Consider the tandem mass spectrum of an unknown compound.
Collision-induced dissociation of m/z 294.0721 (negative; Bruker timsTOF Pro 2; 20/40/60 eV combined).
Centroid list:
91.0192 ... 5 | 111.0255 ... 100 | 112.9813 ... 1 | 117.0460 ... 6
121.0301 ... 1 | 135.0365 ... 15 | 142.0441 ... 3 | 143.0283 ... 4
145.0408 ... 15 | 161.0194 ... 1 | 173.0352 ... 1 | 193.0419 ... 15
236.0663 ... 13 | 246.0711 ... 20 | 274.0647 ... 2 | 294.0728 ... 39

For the [M-H]- case the neutral comes to 294.0721 + 1.0073 = 295.0794 Da.
41 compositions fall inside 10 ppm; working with C13H14FN3O2S (+1.0 ppm; RDBE 8).
Subformula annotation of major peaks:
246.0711 C12H12N3OS-, loss of CHFO
236.0663 C11H11FN3S-, loss of C2H2O2
111.0255 C6H4FO-, loss of C7H9N3OS
91.0192 C6H3O-, loss of C7H10FN3OS
The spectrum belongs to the C13H14FN3O2S compound CC(C)c1nnc(NC(=O)COc2ccccc2F)s1.
